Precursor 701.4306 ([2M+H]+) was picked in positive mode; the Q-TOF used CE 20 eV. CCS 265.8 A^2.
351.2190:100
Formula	C21H26N4O
